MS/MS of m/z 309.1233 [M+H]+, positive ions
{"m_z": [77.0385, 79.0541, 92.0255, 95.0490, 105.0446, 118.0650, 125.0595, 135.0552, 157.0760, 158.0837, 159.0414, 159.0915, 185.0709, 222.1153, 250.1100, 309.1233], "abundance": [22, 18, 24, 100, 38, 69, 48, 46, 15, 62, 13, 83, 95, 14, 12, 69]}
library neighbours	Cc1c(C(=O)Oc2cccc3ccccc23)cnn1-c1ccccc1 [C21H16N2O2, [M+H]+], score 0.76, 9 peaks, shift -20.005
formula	C18H16N2O3
smiles	c1cccc(-n2ncc(C(=O)Oc3ccc(OC)cc3)c2C)c1
instrument	Orbitrap ID-X
collision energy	NCE 45%
